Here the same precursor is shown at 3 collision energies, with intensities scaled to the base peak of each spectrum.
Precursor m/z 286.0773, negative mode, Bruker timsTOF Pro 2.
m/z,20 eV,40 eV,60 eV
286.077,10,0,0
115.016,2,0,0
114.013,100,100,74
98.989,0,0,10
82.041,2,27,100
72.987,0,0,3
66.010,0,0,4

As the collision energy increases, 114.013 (C3H4N3S-) gives way to 82.041 (C3H4N3-) as the dominant ion.
1. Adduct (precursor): [M-H]-
2. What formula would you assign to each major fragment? 114.013 C3H4N3S-, 82.041 C3H4N3-
3. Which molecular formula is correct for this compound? C13H13N5OS
4. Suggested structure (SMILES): Cn1cnnc1SCCC(=O)Nc1ccc(C#N)cc1
